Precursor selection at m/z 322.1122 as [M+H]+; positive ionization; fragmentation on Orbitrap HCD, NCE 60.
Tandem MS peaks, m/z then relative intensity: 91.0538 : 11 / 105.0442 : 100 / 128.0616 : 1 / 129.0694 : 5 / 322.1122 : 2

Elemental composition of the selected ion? C17H16N5S+. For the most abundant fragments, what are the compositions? 91.0538 C7H7+. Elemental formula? C17H15N5S. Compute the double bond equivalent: 13. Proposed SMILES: n1c(CCCc2ccccc2)sc2nnc(-c3cccnc3)n12.
